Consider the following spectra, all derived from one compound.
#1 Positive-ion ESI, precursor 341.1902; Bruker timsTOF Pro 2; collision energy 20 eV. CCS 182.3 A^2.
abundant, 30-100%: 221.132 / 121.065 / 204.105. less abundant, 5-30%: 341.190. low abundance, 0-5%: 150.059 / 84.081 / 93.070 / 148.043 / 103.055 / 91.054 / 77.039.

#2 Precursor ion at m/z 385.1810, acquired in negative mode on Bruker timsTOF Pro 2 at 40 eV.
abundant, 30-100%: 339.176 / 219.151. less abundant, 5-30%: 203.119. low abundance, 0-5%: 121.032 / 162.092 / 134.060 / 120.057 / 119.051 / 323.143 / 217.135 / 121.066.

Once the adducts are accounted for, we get 340.1829 from 341.1902 as [M+H]+; 340.1828 from 385.1810 as [M+HCOO]-.
Formula: C17H28N2O3S
Fragments: from the [M+H]+ precursor, 221.132 C9H21N2O2S+, 204.105 C9H18NO2S+, 150.059 C5H12NO2S+, 121.065 C8H9O+
Smiles: CC(C)CS(=O)(=O)N1CCC(NC(C)c2cccc(O)c2)CC1
